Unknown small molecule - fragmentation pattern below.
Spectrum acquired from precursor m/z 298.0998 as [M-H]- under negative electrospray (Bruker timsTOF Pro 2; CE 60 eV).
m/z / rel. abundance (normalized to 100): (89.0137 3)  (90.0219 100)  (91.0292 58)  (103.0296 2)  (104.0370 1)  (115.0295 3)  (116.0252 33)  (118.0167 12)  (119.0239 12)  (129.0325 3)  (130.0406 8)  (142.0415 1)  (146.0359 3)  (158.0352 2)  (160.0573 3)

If [M-H]- is correct, the neutral compound is 298.0998 + 1.0073 = 299.1071 Da.
Elemental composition C16H14FN3O2 (+0.2 ppm, RDBE 11), picked from 34 formulas within 10 ppm.
Key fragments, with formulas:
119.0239 C6H3N2O-, loss of C10H10FNO
118.0167 C6H2N2O-, loss of C10H11FNO
116.0252 C6H2N3-, loss of C10H11FO2
91.0292 C5H3N2-, loss of C11H10FNO2
90.0219 C5H2N2-, loss of C11H11FNO2
Q: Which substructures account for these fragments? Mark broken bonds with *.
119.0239 *C(=O)c1c[nH]c(C#N)c1
118.0167 *C(=O)c1c[nH]c(C#N)c1
91.0292 *c1c[nH]c(C#N)c1
90.0219 *c1c[nH]c(C#N)c1
Note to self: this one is N#Cc1cc(C(=O)N2CC(O)CC2c2ccc(F)cc2)c[nH]1, C16H14FN3O2.
